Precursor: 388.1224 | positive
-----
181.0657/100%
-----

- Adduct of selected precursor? [M+H]+
- Provide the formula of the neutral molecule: C20H21NO5S
- m/z 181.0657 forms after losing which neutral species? C7H13NO4S
- What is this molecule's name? methyl 4-{[1,1'-biphenyl]-4-amido}-1,1-dioxo-1lambda6-thiane-4-carboxylate
- Structure, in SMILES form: COC(=O)C1(NC(=O)c2ccc(-c3ccccc3)cc2)CCS(=O)(=O)CC1
- Which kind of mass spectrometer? Bruker timsTOF Pro 2
- Energy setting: 20 eV
- Collision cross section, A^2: 194.4
